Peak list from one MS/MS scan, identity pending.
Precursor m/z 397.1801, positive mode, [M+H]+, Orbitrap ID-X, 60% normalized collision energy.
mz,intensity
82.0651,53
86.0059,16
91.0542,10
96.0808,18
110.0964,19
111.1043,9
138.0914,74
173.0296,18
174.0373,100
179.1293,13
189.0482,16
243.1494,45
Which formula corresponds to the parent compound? C20H24N6OS
Q: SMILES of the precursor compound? N1(CC(=O)NC(c2ccccc2)c2nccs2)CCC(Cn2ccnn2)CC1
